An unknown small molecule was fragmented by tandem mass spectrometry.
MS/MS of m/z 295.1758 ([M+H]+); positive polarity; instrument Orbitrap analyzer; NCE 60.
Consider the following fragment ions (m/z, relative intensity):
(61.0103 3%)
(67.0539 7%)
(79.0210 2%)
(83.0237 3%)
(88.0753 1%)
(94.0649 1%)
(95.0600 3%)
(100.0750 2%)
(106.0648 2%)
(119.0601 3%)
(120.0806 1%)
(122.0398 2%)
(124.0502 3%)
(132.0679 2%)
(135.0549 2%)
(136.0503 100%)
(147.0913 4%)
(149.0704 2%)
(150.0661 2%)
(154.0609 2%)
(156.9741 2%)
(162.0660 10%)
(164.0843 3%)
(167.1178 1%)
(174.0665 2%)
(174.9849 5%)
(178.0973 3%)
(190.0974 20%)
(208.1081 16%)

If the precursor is [M+H]+, then M = 295.1758 - 1.0073 = 294.1685 Da.
7 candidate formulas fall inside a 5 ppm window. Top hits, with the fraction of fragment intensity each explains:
C9H23ClN8O +0.6 ppm, 23%
C8H23N8O2P +1.2 ppm, 29%
C14H22N4O3 -2.3 ppm, 90%
best_formula=C14H22N4O3 ppm_error=-2.3 rdbe=6
Sub-formulas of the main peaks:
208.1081 C10H14N3O2+, loss of C4H9NO
190.0974 C10H12N3O+, loss of C4H11NO2
162.0660 C8H8N3O+, loss of C6H15NO2
147.0913 C9H11N2+, loss of C5H12N2O3
136.0503 C6H6N3O+, loss of C8H17NO2
124.0502 C5H6N3O+, loss of C9H17NO2
67.0539 C5H7+, loss of C9H16N4O3
Assign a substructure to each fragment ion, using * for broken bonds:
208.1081 *C(=O)Nc1cc(C2CCCOC2)nn1C
162.0660 *Nc1cc(C2CCCOC2)nn1*
124.0502 *C(=O)Nc1cc(*)nn1C
The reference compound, C1CCOCC1c1cc(NC(=O)N2CCCCO2)n(C)n1, has the formula C14H22N4O3.
